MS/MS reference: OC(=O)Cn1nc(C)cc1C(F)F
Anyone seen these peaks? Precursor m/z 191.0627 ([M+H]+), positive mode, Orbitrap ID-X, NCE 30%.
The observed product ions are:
intense [over 30%] | 145.057 [C6H7F2N2+]
moderate [5 to 30%] | 113.051 [C5H6FN2+] 143.062 [C6H8FN2O+]
faint [up to 5%] | 97.045
